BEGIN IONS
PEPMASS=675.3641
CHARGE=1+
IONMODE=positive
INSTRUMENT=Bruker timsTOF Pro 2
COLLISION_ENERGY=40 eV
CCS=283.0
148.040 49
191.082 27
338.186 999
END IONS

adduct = [2M+H]+
formula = C20H23N3O2
smiles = Cc1cccc(N2CCN(C(=O)c3ccc(C(N)=O)cc3)CC2)c1C
